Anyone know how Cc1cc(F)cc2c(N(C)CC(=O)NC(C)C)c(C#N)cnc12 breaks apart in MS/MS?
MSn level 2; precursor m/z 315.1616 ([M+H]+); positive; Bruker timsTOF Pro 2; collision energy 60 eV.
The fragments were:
[228.094, 999] C13H11FN3+; [227.086, 355]; [216.094, 432] C12H11FN3+; [214.078, 922] C12H9FN3+; [213.071, 493]; [212.063, 234] C12H7FN3+; [201.075, 495]; [200.068, 321]; [199.055, 669]; [194.071, 141] C12H8N3+; [189.083, 310] C11H10FN2+; [188.074, 194] C11H9FN2+; [187.067, 339] C11H8FN2+; [186.058, 298] C11H7FN2+; [174.061, 215]; [173.052, 133] C10H6FN2+; [172.046, 222]; [162.071, 147] C10H9FN+; [161.061, 295]; [160.053, 205]
CCS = 176.3
